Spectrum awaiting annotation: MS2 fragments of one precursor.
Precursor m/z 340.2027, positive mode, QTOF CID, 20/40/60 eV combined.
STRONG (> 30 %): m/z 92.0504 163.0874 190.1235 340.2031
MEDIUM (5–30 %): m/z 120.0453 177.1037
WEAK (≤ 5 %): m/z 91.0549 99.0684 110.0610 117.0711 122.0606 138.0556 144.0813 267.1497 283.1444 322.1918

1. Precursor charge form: [M+H]+
2. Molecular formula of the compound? C20H25N3O2
3. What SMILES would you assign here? c1cccc(C2C(CN(C)C(=O)c3cccc(C)n3)OCCN2C)c1
